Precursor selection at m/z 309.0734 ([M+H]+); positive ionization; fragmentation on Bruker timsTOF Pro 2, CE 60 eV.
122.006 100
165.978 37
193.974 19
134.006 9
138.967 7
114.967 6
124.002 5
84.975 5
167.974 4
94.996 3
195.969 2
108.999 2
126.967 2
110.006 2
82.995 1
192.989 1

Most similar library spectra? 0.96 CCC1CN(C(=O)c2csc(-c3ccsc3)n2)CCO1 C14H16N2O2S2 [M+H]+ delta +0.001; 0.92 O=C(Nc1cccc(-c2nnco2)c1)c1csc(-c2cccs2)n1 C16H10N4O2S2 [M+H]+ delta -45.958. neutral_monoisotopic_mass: 308.0653. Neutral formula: C14H16N2O2S2. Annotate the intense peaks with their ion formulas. 193.974 C8H4NOS2+; 165.978 C7H4NS2+. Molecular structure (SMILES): CC1CN(C(=O)c2csc(-c3ccsc3)n2)C(C)CO1.
